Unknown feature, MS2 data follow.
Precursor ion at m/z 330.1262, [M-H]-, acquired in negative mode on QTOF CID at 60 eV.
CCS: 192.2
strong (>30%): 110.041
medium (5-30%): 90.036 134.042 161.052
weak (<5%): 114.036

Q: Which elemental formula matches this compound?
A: C17H18FN3O3
Q: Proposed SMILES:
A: CC1CC(C(=O)O)CCN1C(=O)c1ccn(-c2ccc(F)cc2)n1
Q: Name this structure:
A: rac-(2R,4R)-1-[1-(4-fluorophenyl)-1H-pyrazole-3-carbonyl]-2-methylpiperidine-4-carboxylic acid
